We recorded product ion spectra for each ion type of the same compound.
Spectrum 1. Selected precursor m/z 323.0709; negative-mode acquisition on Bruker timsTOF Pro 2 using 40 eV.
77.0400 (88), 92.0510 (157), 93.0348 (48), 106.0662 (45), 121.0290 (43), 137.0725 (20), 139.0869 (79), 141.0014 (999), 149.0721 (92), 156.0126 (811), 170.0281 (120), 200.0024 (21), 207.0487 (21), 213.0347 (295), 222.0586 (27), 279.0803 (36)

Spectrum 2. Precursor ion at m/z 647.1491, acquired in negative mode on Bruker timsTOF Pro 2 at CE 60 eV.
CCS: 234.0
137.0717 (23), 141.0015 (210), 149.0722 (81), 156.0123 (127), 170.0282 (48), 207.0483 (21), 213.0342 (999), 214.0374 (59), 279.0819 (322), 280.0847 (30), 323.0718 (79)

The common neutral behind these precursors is 324.0782 from 323.0709 as [M-H]-, 324.0782 from 647.1491 as [2M-H]-.
Formula	C14H16N2O5S
Fragments	from the [2M-H]- precursor, 213.0342 C8H9N2O3S-, 170.0282 C7H8NO2S-, 156.0123 C6H6NO2S-, 141.0015 C6H5O2S-
Smiles	C1=CC(NC(=O)CNS(=O)(=O)c2ccc(C(=O)O)cc2)CC1
